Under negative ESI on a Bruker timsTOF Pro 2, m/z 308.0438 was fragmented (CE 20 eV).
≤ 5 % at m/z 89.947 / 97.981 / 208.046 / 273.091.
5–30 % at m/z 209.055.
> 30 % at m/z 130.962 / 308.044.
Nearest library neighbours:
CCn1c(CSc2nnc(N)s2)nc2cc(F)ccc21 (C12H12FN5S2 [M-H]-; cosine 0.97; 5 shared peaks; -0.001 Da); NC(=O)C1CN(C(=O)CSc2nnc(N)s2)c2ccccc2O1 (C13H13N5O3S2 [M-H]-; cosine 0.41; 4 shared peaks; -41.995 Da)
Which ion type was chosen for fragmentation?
[M-H]-
Neutral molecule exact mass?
309.0518
Proposed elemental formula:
C12H12FN5S2
Determine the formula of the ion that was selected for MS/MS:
C12H11FN5S2-
Fragment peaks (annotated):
209.055 C10H10FN2S-, 130.962 C2HN3S2-
Proposed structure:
c12nc(CSc3nnc(N)s3)n(CC)c1cccc2F
Compound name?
5-{[(1-ethyl-4-fluoro-1H-1,3-benzodiazol-2-yl)methyl]sulfanyl}-1,3,4-thiadiazol-2-amine
